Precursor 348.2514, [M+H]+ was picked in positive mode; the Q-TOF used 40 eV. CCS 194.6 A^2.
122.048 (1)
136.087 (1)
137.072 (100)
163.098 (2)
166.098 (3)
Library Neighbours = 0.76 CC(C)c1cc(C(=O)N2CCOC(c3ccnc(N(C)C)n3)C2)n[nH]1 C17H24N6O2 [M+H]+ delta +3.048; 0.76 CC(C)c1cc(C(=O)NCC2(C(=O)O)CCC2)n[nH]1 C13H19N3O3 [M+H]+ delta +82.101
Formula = C17H29N7O
Groups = amide, pyrazole
Smiles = CCCCn1nnnc1CNC(=O)c1cc(C(C)C)n(C(C)(C)C)n1
